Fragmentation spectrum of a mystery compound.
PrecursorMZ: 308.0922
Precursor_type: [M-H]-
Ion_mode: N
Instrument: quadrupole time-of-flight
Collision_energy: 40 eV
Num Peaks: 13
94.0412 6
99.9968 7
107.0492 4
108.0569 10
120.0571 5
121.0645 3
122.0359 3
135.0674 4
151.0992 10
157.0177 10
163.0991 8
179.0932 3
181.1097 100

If [M-H]- is correct, the neutral compound is 308.0922 + 1.0073 = 309.0995 Da.
Candidate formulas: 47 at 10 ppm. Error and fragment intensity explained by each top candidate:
C10H19N3O6S +0.1 ppm, 100%
C13H16ClN5O2 +0.7 ppm, 100%
C8H17Cl2N9 +3.5 ppm, 100%
Fragment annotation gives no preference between C13H16ClN5O2 and C8H17Cl2N9; C13H16ClN5O2 is the formula (+0.7 ppm, RDBE 8).
Interpreting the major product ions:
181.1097 C8H13N4O-, loss of C5H2ClNO
163.0991 C8H11N4-, loss of C5H4ClNO2
157.0177 C6H6ClN2O-, loss of C7H9N3O
151.0992 C7H11N4-, loss of C6H4ClNO2
135.0674 C6H7N4-, loss of C7H8ClNO2
120.0571 C6H6N3-, loss of C7H9ClN2O2
108.0569 C5H6N3-, loss of C8H9ClN2O2
99.9968 C4H3ClN-, loss of C9H12N4O2
94.0412 C4H4N3-, loss of C9H11ClN2O2
Parts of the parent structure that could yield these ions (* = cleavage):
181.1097 *N(C)CC1OCCC1c1ncn[nH]1
157.0177 *N(C)C(=O)c1cc(Cl)c[nH]1
108.0569 *CCC(*)c1ncn[nH]1
99.9968 *c1cc(Cl)c[nH]1
The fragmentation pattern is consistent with n1cnc(C2CCOC2CN(C)C(=O)c2cc(Cl)c[nH]2)[nH]1, formula C13H16ClN5O2.
